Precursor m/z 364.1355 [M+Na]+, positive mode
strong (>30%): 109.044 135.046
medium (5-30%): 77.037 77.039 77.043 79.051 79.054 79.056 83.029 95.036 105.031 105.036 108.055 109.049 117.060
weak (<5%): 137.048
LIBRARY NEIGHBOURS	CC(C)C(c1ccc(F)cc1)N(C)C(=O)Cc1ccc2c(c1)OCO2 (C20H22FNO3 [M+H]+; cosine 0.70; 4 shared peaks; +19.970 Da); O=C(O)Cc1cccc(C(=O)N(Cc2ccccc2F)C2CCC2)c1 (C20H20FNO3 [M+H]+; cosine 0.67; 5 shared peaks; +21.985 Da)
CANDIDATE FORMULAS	C17H24FNO3S (+0.5 ppm), C17H22ClF2N3 (-2.2 ppm), C12H19F4N5O2 (-3.5 ppm), C12H20ClN9O (-4.9 ppm), C17H21F2NO4 (+7.1 ppm); 43 CHNOPSFCl formulas within 10 ppm
FORMULA	C17H24FNO3S
FRAGMENTS	109.044 C7H6F+, 105.031 C5H6NaO+, 95.036 C5H5NO+, 79.054 C6H7+, 77.039 C6H5+
RDBE	6
SMILES	CC(C(=O)NCC1CCCCC1)S(=O)(=O)Cc1ccc(F)cc1
INSTRUMENT	Bruker timsTOF Pro 2
COLLISION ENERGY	60 eV
CCS	192.9
